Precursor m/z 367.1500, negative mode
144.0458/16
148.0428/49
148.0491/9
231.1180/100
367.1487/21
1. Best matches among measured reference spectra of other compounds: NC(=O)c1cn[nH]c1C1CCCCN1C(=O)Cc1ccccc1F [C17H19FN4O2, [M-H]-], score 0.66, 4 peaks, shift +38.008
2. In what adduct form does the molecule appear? [M-H]-
3. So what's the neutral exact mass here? 368.1570
4. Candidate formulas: C18H22F6O (-0.6 ppm), C18H25FN2O3S (+0.8 ppm), C18H28N2O2S2 (-5.3 ppm), C16H22F2N6S (-6.0 ppm); 82 CHNOPSFCl formulas within 10 ppm
5. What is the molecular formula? C18H25FN2O3S
6. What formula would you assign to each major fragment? 148.0428 C5H10NO2S-; 144.0458 C9H6NO-
7. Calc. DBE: 7
8. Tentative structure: O=C(Cc1ccc(F)cc1)N1CCCC(S(=O)(=O)NC2CCCC2)C1
9. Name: N-cyclopentyl-1-[2-(4-fluorophenyl)acetyl]piperidine-3-sulfonamide
10. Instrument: Bruker timsTOF Pro 2
11. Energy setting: 20/40/60 eV combined
12. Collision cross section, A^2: 191.9
